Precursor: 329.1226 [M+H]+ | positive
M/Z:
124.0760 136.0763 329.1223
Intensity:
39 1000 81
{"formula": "C14H15F3N4O2", "name": "N-[(4,6-dimethyl-2-oxo-1,2-dihydropyridin-3-yl)methyl]-2-[3-(trifluoromethyl)-1H-pyrazol-1-yl]acetamide", "smiles": "Cc1cc(C)c(CNC(=O)Cn2ccc(C(F)(F)F)n2)c(=O)[nH]1", "instrument": "Bruker timsTOF Pro 2", "collision_energy": "20 eV", "ccs": "169.9"}
